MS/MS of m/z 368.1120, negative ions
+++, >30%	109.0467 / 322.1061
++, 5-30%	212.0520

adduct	[M+HCOO]-
neutral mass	323.1133
formula	C17H16F3NO2
fragments	322.1061 C17H15F3NO2-
neutral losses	CH2O2 (formic acid from the adduct) to 322.1061
groups	amide, benzene ring, aryl fluoride
smiles	CC(NC(=O)Cc1cccc(F)c1)c1cccc(OC(F)F)c1
instrument	Bruker timsTOF Pro 2
collision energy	20 eV
ccs	179.7
